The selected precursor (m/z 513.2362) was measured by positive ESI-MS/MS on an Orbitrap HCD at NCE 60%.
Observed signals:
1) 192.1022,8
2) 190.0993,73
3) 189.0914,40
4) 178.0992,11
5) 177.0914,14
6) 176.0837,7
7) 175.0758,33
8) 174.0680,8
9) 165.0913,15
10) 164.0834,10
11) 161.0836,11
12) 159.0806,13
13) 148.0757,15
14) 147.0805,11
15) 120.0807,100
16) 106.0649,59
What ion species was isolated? [M+H]+. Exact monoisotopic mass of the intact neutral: 512.2287. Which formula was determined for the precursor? C29H32F3N2O3+. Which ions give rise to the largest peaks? 190.0993 C12H14O2+, 120.0807 C8H10N+, 106.0649 C7H8N+. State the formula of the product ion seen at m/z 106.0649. C7H8N+. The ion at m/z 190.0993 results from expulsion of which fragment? C17H18F3N2O. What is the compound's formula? C29H31F3N2O3. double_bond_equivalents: 14. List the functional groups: amide; methoxy; tertiary amine; benzene ring; trifluoromethyl. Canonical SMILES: CNC(=O)C(c1ccccc1)N1CCc2cc(OC)c(OC)cc2C1CCc1ccc(C(F)(F)F)cc1. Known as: Almorexant.
